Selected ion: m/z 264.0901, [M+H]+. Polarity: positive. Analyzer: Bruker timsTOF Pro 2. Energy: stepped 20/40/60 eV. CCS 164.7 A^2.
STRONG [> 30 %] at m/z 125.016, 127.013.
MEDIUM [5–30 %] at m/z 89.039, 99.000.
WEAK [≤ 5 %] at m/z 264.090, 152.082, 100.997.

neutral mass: 263.0825
precursor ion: C13H15ClN3O+
fragments: 125.016 C7H6Cl+; 89.039 C7H5+
diagnostic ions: 125.016 = chlorobenzyl
formula: C13H14ClN3O
rdbe: 8
groups: amide; benzene ring; pyrazole; aryl chloride
smiles: CCC(=O)Nc1cnn(Cc2ccc(Cl)cc2)c1
